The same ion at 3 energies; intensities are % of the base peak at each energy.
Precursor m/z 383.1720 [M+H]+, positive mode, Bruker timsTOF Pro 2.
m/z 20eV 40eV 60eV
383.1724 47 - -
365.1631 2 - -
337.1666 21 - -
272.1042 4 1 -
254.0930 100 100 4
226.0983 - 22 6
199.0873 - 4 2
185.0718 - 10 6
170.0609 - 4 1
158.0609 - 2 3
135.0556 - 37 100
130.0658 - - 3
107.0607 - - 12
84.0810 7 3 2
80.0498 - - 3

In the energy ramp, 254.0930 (C14H12N3O2+) starts as the base peak and 135.0556 (C7H7N2O+) ends as it.
{"fragments": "337.1666 C19H21N4O2+, 254.0930 C14H12N3O2+, 226.0983 C13H12N3O+, 185.0718 C11H9N2O+, 135.0556 C7H7N2O+, 107.0607 C6H7N2+", "formula": "C20H22N4O4", "smiles": "Cc1ncc(C(=O)Nc2cccc(C(=O)N3CCCCC3C(=O)O)c2)c(C)n1"}
